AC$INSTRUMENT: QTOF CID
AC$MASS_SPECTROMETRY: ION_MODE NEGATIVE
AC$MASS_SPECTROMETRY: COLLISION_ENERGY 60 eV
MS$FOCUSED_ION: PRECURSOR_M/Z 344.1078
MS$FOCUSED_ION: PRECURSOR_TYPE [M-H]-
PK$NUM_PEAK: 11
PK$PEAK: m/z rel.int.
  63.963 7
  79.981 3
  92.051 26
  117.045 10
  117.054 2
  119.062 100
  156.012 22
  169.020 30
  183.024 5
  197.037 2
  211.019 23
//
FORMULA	C17H19N3O3S
RDBE	10
GROUPS	sulfonamide; urea; benzene ring
NAME	2-phenyl-N-[(4-sulfamoylphenyl)methyl]azetidine-1-carboxamide
SMILES	NS(=O)(=O)c1ccc(CNC(=O)N2CCC2c2ccccc2)cc1
